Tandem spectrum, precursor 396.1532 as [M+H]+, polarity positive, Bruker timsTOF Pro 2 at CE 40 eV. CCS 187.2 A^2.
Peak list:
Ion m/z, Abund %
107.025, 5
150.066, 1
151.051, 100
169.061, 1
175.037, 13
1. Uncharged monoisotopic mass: 395.1457
2. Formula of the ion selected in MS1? C19H21F3N3O3+
3. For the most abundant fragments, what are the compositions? 175.037 C8H6F3O+; 107.025 C5H3N2O+
4. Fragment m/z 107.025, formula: C5H3N2O+
5. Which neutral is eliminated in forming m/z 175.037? C11H15N3O2
6. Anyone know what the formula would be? C19H20F3N3O3
7. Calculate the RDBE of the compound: 10
8. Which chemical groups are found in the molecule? amide; benzene ring; imidazole; trifluoromethyl
9. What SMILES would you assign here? O=C(NCC1(c2cccc(OC(F)(F)F)c2)CCC1)c1cn2c(n1)COCC2
